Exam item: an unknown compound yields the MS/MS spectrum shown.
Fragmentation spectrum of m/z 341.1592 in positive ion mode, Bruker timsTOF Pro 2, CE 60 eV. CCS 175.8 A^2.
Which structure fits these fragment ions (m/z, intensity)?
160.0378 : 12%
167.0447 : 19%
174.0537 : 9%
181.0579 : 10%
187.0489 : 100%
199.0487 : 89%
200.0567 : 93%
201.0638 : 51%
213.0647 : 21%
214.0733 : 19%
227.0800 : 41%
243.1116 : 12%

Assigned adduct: [M+H]+. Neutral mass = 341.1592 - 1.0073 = 340.1519 Da.
Of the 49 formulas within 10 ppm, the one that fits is C16H19F3N4O (+2.4 ppm, RDBE 8).
The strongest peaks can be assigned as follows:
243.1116 C12H14F3N2+, loss of C4H6N2O
227.0800 C11H10F3N2+, loss of C5H10N2O
213.0647 C10H8F3N2+, loss of C6H12N2O
201.0638 C9H8F3N2+, loss of C7H12N2O
200.0567 C9H7F3N2+, loss of C7H13N2O
199.0487 C9H6F3N2+, loss of C7H14N2O
187.0489 C8H6F3N2+, loss of C8H14N2O
174.0537 C8H7F3N+, loss of C8H13N3O
160.0378 C7H5F3N+, loss of C9H15N3O
Assign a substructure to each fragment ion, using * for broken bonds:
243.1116 *CNc1cc(C(F)(F)F)ccc1N1CCCC1
227.0800 *Nc1cc(C(F)(F)F)ccc1N1CCCC1
174.0537 *CNc1cc(C(F)(F)F)ccc1*
160.0378 *Nc1cc(C(F)(F)F)ccc1*
Our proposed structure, CCc1nnc(CNc2cc(C(F)(F)F)ccc2N2CCCC2)o1, matches the formula C16H19F3N4O.
